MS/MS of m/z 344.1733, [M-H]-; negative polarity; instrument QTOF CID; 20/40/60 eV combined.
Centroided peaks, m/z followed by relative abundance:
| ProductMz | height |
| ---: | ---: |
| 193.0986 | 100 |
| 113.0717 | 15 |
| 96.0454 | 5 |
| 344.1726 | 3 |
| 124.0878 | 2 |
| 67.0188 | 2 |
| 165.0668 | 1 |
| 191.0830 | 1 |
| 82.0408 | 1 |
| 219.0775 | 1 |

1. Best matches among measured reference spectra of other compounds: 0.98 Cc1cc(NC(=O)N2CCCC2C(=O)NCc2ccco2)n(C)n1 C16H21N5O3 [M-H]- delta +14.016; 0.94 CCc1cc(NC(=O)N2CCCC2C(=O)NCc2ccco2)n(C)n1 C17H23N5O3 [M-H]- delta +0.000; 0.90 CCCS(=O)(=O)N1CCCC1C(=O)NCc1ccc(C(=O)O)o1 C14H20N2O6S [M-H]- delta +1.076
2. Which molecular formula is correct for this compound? C17H23N5O3
3. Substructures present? amide, urea, pyrrolidine, furan, pyrazole
4. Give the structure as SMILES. CCCn1nccc1NC(=O)N1CCCC1C(=O)NCc1ccco1
